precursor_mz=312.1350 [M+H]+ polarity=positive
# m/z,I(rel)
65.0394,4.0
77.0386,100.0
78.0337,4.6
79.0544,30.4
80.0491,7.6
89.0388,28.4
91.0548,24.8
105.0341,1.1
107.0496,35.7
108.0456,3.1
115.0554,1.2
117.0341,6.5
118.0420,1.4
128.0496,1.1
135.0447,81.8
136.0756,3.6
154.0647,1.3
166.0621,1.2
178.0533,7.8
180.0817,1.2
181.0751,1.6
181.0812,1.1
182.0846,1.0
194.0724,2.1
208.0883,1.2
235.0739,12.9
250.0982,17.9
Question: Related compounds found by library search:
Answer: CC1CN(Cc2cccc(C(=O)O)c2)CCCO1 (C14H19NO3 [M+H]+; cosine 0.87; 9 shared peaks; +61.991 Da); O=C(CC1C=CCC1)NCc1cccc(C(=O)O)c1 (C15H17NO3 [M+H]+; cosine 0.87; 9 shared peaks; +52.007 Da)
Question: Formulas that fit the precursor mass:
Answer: C11H23Cl2N5O (-0.8 ppm), C17H17N3O3 (+2.4 ppm), C15H22NO4P (-3.0 ppm), C14H21N3O3S (-8.5 ppm), C11H22ClN3O5 (+9.4 ppm); 36 CHNOPSFCl formulas within 10 ppm
Question: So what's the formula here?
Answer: C17H17N3O3
Question: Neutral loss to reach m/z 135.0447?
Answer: C9H11N3O
Question: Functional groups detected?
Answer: carboxylic acid, nitrile, benzene ring
Question: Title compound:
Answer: 3-[(5-cyano-3,4-diethyl-6-oxo-1,6-dihydropyridazin-1-yl)methyl]benzoic acid
Question: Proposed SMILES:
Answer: n1(Cc2cccc(C(=O)O)c2)nc(CC)c(CC)c(C#N)c1=O
Question: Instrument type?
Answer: Bruker timsTOF Pro 2
Question: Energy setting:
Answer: 60 eV
Question: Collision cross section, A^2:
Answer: 174.8
